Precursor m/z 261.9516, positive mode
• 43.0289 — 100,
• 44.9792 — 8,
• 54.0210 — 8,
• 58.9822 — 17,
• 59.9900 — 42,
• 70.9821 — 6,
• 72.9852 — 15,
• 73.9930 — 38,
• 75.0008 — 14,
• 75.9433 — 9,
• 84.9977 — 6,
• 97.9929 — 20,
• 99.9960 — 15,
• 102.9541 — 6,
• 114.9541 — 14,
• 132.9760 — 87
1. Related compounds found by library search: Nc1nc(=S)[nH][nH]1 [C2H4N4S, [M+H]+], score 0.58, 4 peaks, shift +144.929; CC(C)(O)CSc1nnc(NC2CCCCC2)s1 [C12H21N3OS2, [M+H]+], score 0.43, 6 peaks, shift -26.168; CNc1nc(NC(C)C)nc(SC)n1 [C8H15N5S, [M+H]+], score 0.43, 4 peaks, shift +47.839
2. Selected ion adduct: [M+H]+
3. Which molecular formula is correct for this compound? C5H3N5O2S3
4. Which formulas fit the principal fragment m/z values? 132.9760 C2H3N3S2+; 99.9960 C2H2N3S+; 97.9929 C3H2N2S+
5. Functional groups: nitro; thiazole
6. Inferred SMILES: Nc1nnc(Sc2ncc([N+](=O)[O-])s2)s1
7. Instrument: Orbitrap ID-X
8. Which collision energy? NCE 60
